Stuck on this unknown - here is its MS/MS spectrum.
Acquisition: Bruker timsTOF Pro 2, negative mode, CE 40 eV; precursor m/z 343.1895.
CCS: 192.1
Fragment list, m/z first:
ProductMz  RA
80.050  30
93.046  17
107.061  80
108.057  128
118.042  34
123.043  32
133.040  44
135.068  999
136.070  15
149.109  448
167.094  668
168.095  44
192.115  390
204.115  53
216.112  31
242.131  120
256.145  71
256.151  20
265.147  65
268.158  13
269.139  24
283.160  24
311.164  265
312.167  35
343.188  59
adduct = [M-H]-
formula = C17H24N6O2
smiles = COC1CN(C(=O)c2cc(C3CCCCC3)n[nH]2)CC1c1c[nH]nn1
